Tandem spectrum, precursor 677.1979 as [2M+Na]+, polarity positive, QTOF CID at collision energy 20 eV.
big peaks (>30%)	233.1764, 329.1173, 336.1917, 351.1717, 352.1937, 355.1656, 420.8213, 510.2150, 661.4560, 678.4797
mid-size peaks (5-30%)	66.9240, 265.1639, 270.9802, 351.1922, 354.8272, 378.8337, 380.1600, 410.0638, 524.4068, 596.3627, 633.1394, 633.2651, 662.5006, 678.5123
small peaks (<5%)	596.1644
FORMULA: C17H17N3O2S
